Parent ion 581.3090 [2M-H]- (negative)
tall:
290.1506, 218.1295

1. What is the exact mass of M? 291.1583
2. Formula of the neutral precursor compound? C15H21N3O3
3. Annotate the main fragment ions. 290.1506 C15H20N3O3-; 218.1295 C12H16N3O-
4. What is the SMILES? CC1CC2CC2CC1C(=O)Nc1ccn(CCC(=O)O)n1
5. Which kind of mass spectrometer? Bruker timsTOF Pro 2
6. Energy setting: 40 eV
7. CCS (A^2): 242.7
